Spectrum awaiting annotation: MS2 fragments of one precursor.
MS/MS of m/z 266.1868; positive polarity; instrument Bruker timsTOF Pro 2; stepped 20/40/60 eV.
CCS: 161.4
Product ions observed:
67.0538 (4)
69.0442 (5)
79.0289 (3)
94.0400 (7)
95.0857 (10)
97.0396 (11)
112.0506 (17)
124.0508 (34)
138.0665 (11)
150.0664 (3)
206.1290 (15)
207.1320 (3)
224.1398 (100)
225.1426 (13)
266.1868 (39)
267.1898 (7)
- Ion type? [M+H]+
- Write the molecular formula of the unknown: C14H23N3O2
- Can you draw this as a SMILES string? C1CCC(CO)CCN1c1nccnc1OC(C)C
